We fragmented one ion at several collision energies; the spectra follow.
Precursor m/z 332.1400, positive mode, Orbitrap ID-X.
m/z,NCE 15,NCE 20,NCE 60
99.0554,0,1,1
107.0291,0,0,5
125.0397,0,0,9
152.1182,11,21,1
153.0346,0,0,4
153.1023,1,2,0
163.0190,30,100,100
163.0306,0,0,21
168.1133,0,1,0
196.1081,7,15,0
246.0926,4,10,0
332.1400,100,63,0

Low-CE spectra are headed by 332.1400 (C17H19FN3O3+); high-CE spectra are headed by 163.0190 (C9H4FO2+).
Name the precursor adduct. [M+H]+. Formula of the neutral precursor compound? C17H18FN3O3. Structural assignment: O=C(c1ccc(F)c2occc12)N1CCCC(N2CCNC2=O)C1.
